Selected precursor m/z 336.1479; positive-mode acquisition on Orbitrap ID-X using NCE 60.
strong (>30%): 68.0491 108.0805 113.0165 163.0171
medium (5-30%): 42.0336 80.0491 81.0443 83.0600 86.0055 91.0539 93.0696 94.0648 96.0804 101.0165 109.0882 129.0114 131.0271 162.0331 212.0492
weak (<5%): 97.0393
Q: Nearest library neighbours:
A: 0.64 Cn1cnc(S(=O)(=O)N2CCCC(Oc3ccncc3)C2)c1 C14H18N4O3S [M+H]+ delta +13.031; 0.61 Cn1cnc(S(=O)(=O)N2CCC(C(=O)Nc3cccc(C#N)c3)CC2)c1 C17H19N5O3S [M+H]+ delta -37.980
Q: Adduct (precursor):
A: [M+H]+
Q: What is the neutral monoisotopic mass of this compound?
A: 335.1416
Q: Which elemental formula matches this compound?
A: C15H21N5O2S
Q: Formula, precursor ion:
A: C15H22N5O2S+
Q: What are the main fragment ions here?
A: 129.0114 C4H5N2OS+; 108.0805 C7H10N+; 68.0491 C4H6N+
Q: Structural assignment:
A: n1cc(C)cn1C1CC2CCC(C1)N2S(=O)(=O)c1cn(C)cn1
